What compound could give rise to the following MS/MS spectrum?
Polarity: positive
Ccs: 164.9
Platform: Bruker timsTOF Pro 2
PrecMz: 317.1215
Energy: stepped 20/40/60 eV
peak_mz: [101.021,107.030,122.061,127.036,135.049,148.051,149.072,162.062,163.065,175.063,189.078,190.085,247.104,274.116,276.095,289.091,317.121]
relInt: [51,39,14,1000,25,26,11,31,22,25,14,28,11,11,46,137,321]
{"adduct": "[M+H]+", "precursor_ion": "C16H15F2N4O+", "fragments": "289.091 C14H11F2N4O+, 127.036 C7H5F2+", "formula": "C16H14F2N4O", "smiles": "Cc1noc2ncnc(N(Cc3c(F)cccc3F)C3CC3)c12"}
